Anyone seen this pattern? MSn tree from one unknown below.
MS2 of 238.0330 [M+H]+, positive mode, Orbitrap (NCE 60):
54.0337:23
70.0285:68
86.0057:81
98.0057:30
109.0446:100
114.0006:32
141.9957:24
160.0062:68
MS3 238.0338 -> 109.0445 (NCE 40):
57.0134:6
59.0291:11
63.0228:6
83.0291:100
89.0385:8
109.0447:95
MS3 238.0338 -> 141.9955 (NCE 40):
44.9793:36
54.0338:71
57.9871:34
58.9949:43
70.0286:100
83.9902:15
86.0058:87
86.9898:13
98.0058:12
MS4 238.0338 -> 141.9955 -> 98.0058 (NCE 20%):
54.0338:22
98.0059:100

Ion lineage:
C11H9FNO2S+ -(C4H3NO2S)-> C7H6F+
C11H9FNO2S+ -(C6H5F)-> C5H4NO2S+ -(CO2)-> C4H4NS+
Question: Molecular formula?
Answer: C11H8FNO2S
Question: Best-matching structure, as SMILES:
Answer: c1nc(Cc2ccccc2F)sc1C(=O)O
